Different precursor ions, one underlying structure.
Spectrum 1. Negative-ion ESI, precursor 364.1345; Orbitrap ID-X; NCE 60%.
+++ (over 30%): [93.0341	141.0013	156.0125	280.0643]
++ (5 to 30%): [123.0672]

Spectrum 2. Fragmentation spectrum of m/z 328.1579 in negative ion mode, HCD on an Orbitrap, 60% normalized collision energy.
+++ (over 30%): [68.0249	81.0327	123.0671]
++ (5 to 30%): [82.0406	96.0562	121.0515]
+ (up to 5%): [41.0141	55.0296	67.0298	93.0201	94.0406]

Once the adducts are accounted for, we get 329.1651 from 364.1345 as [M+Cl]-; 329.1652 from 328.1579 as [M-H]-.
{"formula": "C17H20FN5O", "fragments": "from the [M+Cl]- precursor, 123.0672 C5H7N4-, 93.0341 C6H5O-", "smiles": "O=C(NCC1(Cc2ccc(F)cc2)CC1)N1CCn2ncnc2C1"}
